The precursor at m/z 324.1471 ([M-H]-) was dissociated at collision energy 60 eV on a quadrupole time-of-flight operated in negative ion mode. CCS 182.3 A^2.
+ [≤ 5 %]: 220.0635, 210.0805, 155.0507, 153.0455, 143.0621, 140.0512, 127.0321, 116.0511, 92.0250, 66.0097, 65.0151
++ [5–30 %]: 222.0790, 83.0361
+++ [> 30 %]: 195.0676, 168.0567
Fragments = 222.0790 C12H8N5-, 210.0805 C11H8N5-, 195.0676 C11H7N4-
Formula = C17H19N5O2
Smiles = CCC(C)C(Nc1cc(-c2ccccc2)nc2ncnn12)C(=O)O
